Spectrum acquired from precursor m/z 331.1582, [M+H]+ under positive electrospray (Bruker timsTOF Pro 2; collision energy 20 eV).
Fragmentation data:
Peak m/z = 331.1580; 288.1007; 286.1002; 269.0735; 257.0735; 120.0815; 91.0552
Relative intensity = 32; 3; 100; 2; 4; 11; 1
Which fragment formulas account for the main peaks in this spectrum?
286.1002 C17H17ClNO+, 257.0735 C16H14ClO+, 120.0815 C8H10N+
What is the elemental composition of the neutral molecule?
C19H23ClN2O
Count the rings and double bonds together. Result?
9
Functional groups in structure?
amide, tertiary amine, benzene ring, aryl chloride
Structure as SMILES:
CN(C)Cc1ccc(CNC(=O)CCc2ccc(Cl)cc2)cc1
